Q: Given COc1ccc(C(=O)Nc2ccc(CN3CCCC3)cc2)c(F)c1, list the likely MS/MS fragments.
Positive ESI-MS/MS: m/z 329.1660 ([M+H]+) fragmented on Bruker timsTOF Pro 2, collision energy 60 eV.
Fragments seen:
77.0391;6,
95.0300;17,
97.0454;4,
110.0167;19,
125.0406;3,
138.0120;2,
153.0357;100
